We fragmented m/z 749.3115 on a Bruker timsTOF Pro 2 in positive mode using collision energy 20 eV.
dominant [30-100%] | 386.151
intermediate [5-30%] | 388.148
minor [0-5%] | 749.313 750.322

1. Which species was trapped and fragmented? [2M+Na]+
2. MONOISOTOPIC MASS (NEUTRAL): 363.1617
3. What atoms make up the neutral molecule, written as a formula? C18H25N3O3S
